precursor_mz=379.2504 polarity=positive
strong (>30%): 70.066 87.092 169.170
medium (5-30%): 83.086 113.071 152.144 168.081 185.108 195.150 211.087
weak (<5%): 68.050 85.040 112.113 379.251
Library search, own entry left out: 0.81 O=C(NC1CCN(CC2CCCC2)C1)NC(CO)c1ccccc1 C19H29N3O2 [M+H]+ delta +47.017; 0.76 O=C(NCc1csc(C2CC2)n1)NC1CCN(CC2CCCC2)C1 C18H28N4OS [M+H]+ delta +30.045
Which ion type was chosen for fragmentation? [M+H]+
Neutral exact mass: 378.2420
Possible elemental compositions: C22H35ClN2O (-1.8 ppm), C17H32F2N4O3 (-3.0 ppm), C23H30N4O (+3.1 ppm), C17H35FN4O2S (-8.9 ppm); 29 CHNOPSFCl formulas within 10 ppm
What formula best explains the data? C23H30N4O
SMILES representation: O=C(NCc1cccc(-c2cccnc2)c1)NC1CCN(C2CCCCC2)C1
Which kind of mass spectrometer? Bruker timsTOF Pro 2
Collision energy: 40 eV
CCS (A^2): 194.4
